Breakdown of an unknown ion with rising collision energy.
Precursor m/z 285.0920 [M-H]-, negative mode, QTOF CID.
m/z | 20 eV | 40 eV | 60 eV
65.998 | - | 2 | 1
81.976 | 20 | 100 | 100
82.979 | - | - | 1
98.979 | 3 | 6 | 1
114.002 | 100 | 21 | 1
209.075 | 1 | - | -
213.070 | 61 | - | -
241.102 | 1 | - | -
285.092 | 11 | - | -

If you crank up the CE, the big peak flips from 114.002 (C4H4NOS-) to 81.976 (C3NS-).
formula	C12H18N2O4S
smiles	COc1cc(C(=O)N(CCC(=O)O)CC(C)C)sn1
